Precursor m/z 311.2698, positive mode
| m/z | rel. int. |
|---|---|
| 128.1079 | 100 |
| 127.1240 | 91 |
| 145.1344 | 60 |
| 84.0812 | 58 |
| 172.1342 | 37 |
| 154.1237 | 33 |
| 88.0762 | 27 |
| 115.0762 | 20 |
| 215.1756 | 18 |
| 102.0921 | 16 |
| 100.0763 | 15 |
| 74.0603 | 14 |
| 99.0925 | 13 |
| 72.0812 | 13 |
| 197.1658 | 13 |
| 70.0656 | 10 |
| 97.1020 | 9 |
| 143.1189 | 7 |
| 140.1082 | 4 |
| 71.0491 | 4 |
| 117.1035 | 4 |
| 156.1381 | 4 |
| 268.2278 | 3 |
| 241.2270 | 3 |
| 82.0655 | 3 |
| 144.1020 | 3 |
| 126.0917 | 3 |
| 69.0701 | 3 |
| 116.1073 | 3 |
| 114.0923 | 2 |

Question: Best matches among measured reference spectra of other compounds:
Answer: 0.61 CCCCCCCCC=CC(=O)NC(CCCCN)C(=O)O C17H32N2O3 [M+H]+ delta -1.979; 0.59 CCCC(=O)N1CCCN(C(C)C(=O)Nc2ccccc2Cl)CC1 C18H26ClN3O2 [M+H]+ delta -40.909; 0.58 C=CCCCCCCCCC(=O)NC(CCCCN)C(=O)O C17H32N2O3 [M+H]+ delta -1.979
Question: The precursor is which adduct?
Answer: [M+H]+
Question: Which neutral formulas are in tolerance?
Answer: C18H34N2O2 (+1.6 ppm), C11H31FN8O (+6.6 ppm), C16H33F3N2 (+9.5 ppm)
Question: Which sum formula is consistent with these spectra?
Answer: C18H34N2O2
Question: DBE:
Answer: 3
Question: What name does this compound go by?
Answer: 1-{4-[2-(cycloheptyloxy)ethyl]-1,4-diazepan-1-yl}-2-methylpropan-1-one
Question: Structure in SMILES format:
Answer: CC(C)C(=O)N1CCCN(CCOC2CCCCCC2)CC1
Question: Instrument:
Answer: Bruker timsTOF Pro 2
Question: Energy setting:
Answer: 40 eV
Question: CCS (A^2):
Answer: 178.3
